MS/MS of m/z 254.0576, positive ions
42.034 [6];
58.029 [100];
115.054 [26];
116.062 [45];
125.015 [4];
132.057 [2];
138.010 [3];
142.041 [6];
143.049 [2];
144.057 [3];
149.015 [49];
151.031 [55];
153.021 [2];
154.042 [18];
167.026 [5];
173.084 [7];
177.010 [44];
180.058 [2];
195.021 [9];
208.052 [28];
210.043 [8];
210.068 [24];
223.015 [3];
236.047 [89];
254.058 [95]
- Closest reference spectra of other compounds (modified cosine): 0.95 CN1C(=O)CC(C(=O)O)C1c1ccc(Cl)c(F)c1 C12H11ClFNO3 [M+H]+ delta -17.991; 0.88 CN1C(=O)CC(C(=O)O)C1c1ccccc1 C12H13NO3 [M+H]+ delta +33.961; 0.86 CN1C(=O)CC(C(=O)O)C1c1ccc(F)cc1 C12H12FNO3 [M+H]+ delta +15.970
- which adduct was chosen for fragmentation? [M+H]+
- Elemental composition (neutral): C12H12ClNO3
- Report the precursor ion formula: C12H13ClNO3+
- Formula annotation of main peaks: 236.047 C12H11ClNO2+, 151.031 C9H8Cl+, 149.015 C9H6Cl+, 116.062 C9H8+, 58.029 C2H4NO+
- Structure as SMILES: CN1C(=O)CC(C(=O)O)C1c1cccc(Cl)c1
- Which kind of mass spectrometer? Orbitrap ID-X
- CE: merged NCE 20/30/60
